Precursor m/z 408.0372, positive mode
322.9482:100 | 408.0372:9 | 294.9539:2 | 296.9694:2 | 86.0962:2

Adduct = [M+H]+
Formula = C17H18BrN3O2S
Rdbe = 10
Smiles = O=C(CSc1nccn(-c2ccc(Br)cc2)c1=O)NC1CCCC1
Instrument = Orbitrap ID-X
Collision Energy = 15% (normalized)
